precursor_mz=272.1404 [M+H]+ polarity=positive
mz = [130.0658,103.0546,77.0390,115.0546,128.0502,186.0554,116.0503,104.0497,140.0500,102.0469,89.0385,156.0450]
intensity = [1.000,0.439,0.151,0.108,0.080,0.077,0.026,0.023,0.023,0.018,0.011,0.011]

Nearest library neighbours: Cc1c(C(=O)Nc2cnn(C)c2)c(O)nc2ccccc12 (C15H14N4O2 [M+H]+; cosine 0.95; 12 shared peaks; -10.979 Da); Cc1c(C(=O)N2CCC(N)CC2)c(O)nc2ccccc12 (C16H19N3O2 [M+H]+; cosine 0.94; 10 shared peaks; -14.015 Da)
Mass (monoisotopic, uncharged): 271.1321
Formula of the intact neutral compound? C15H17N3O2
Substructure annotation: amide, secondary amine, benzene ring, pyridine, piperazine
Output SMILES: Cc1c(C(=O)N2CCNCC2)c(O)nc2ccccc12
Which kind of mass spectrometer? Bruker timsTOF Pro 2
Collision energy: 60 eV
